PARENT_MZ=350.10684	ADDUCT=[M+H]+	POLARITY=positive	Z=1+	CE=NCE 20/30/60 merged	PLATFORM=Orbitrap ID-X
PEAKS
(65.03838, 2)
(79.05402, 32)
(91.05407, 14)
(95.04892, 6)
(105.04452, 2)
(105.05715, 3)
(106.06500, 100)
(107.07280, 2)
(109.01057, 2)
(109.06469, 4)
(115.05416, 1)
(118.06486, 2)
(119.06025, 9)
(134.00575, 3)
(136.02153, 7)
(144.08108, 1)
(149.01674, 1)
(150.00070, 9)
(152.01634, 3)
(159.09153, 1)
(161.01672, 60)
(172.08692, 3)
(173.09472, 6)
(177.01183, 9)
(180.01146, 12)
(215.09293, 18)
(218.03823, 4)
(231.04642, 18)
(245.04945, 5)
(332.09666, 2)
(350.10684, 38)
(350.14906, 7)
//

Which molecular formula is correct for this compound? C18H15N5OS
Structure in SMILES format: CC(=O)c1nnc(-c2nc3ccccc3s2)n1Nc1ccc(C)cc1
